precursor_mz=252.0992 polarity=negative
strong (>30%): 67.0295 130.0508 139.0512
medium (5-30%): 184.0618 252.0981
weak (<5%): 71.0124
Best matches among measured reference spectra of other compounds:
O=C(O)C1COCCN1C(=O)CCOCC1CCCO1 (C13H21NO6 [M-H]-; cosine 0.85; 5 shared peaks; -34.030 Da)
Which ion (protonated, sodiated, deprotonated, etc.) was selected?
[M-H]-
Mass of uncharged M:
253.1063
What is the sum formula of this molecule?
C11H15N3O4
What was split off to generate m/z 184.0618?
C3H4N2
Structure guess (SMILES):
O=C(O)C1COCCN1C(=O)CCn1cccn1
Which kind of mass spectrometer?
Bruker timsTOF Pro 2
Collision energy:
20 eV
CCS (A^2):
167.4
